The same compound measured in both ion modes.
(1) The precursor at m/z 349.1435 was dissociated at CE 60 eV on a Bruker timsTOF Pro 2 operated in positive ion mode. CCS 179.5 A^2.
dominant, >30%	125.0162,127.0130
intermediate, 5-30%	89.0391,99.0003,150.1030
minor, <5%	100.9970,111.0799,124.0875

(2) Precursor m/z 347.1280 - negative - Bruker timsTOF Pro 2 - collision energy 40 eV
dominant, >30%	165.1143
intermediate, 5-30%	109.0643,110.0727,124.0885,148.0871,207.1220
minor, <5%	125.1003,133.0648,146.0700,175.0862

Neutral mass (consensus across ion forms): 348.1362 from 349.1435 as [M+H]+, 348.1353 from 347.1280 as [M-H]-
formula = C17H21ClN4O2
fragments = from the [M-H]- precursor, 165.1143 C8H13N4-, 148.0871 C8H10N3-, 124.0885 C6H10N3-, 110.0727 C5H8N3-, 109.0643 C7H9O-
smiles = CCc1nnc2n1CC(NC(=O)COCc1ccccc1Cl)CC2
